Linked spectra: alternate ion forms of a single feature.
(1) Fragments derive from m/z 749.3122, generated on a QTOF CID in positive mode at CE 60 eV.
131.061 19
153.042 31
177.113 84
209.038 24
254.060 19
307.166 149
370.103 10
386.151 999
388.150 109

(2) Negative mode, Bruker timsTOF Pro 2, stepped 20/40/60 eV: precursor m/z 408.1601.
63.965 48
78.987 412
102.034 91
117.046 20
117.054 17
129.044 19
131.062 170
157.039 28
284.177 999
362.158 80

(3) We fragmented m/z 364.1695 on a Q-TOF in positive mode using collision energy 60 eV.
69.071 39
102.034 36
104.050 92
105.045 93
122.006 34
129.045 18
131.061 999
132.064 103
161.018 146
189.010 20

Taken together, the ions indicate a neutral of 363.1615 from 749.3122 as [2M+Na]+, 363.1619 from 408.1601 as [M+HCOO]-, 363.1622 from 364.1695 as [M+H]+.
Neutral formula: C18H25N3O3S. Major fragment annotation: from the [M+HCOO]- precursor, 362.158 C18H24N3O3S-; 284.177 C17H22N3O-; 131.062 C8H7N2-; 102.034 C7H4N-; 78.987 CH3O2S-. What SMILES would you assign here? N#Cc1cccc(N(CC(=O)NC2CCCCCCC2)S(C)(=O)=O)c1.
